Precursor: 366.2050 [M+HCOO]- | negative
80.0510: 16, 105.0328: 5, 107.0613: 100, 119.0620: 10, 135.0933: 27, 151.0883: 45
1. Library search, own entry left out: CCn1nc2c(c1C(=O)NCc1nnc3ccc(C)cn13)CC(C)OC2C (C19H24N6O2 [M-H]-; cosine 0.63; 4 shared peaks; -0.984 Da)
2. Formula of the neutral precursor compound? C17H27N3O3
3. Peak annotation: 151.0883 C8H11N2O-; 135.0933 C8H11N2-; 107.0613 C6H7N2-
4. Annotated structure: CCn1nc2c(c1C(=O)NCCC1CC(O)C1)CC(C)OC2C
5. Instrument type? Bruker timsTOF Pro 2
6. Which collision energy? 60 eV
7. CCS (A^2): 190.3
